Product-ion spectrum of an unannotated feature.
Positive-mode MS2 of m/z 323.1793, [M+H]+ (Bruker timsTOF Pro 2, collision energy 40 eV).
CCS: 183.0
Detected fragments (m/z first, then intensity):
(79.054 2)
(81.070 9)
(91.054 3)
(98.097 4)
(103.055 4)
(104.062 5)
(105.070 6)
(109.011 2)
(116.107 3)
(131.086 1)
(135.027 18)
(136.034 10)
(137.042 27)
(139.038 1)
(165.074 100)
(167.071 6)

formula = C17H26N2O2S
smiles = CCSc1ccc(C(C)NC(=O)NCC2CCC(O)C2)cc1
